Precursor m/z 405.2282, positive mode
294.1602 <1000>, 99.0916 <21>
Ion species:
[M+H]+
What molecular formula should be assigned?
C24H28N4O2
Interpreted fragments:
294.1602 C18H20N3O+
Substructures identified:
tertiary amine, urea, benzene ring, piperazine
Structure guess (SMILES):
C1CN(Cc2nc3cc(-c4ccccc4)ccc3o2)CCN1C(=O)NC1CCCC1
Instrument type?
Orbitrap ID-X
CE:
NCE 15%
